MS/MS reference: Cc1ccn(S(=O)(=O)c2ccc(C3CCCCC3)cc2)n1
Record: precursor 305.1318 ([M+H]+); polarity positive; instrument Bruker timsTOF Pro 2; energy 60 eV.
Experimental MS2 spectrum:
(131.0858,4)
(129.0702,9)
(128.0616,3)
(117.0701,14)
(115.0546,19)
(105.0704,10)
(103.0547,5)
(91.0546,100)
(81.0701,5)
(79.0544,9)
(77.0386,10)
(65.0387,6)
